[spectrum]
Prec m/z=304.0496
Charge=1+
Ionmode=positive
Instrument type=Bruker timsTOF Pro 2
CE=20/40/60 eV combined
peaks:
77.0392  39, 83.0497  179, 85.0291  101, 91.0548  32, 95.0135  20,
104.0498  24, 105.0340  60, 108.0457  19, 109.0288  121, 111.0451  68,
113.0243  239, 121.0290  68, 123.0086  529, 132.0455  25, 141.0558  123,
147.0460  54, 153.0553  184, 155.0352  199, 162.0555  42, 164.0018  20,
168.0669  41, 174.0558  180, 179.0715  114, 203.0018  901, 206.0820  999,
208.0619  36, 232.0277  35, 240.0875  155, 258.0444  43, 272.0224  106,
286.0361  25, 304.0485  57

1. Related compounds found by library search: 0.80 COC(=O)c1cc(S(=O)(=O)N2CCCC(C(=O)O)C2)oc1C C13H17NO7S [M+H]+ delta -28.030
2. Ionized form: [M+H]+
3. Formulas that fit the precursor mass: C11H13NO7S (+3.5 ppm), C9H10FN5O4S (-4.7 ppm), C12H12ClF2N3S (+4.9 ppm), C10H6FN9S (-9.1 ppm); 57 CHNOPSFCl formulas within 10 ppm
4. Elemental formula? C11H13NO7S
5. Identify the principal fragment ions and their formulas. 203.0018 C7H7O5S+; 123.0086 C6H3O3+; 83.0497 C5H7O+
6. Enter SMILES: COC(=O)c1cc(S(=O)(=O)N2CC(C(=O)O)C2)oc1C
